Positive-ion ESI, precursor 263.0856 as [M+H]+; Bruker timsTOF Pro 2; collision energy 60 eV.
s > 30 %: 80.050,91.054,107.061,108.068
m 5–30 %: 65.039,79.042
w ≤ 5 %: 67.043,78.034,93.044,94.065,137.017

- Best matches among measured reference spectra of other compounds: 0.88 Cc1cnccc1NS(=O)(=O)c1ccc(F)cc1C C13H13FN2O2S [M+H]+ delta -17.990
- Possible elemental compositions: C21H10 (+0.3 ppm), C13H14N2O2S (+2.8 ppm), C12H16ClFO3 (+4.3 ppm); 32 CHNOPSFCl formulas within 10 ppm
- What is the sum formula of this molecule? C13H14N2O2S
- Do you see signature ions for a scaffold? 91.054 = benzyl/tropylium
- Structural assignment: c1ccccc1CS(=O)(=O)Nc1cnccc1C
